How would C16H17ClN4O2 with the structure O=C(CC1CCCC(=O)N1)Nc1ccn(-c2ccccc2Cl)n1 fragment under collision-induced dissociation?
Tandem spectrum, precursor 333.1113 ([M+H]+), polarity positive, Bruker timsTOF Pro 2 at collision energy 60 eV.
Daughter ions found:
142.0532=100 C9H6N2+
98.0605=80 C5H8NO+
218.0485=45 C11H9ClN3+
132.0687=45
143.0606=40 C9H7N2+
117.0577=35
159.0794=34
131.0609=33
